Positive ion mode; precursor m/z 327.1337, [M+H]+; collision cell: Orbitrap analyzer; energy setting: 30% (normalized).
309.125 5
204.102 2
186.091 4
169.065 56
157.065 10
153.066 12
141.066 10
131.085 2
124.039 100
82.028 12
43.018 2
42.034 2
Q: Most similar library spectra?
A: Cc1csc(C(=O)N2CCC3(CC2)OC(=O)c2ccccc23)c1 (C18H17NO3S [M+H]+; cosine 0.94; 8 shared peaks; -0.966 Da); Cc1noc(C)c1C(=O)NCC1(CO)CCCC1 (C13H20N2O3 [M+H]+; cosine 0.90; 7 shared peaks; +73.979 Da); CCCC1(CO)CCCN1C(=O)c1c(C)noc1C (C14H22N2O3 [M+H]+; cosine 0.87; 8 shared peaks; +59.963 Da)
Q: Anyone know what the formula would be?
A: C18H18N2O4
Q: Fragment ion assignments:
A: 309.125 C18H17N2O3+; 186.091 C12H12NO+; 169.065 C12H9O+; 157.065 C11H9O+; 153.066 C7H9N2O2+; 141.066 C6H9N2O2+; 124.039 C6H6NO2+; 82.028 C4H4NO+
Q: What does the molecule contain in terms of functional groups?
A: lactone, amide, benzene ring, piperidine
Q: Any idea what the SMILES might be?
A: Cc1noc(C)c1C(=O)N1CCC2(CC1)OC(=O)c1ccccc12
